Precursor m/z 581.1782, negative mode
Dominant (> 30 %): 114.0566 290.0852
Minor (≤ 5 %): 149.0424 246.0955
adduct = [2M-H]-
neutral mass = 291.0929
formula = C15H17NO3S
smiles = O=C(O)C1CCN(C(=O)C2SCCc3ccccc32)C1
instrument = Bruker timsTOF Pro 2
collision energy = 20/40/60 eV combined
ccs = 231.7
